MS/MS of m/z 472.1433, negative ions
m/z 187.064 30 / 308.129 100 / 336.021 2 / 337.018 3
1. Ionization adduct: [M+HCOO]-
2. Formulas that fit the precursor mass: C23H25NO5S (-0.6 ppm), C12H21F3N9O3P (-1.4 ppm), C22H23FN3O3P (-2.4 ppm); 179 CHNOPSFCl formulas within 10 ppm
3. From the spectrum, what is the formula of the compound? C23H25NO5S
4. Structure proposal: COc1ccc(CN(C(=O)Cc2coc3ccc(C)cc23)C2CCS(=O)(=O)C2)cc1
5. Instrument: Bruker timsTOF Pro 2
6. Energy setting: 40 eV
7. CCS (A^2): 207.8
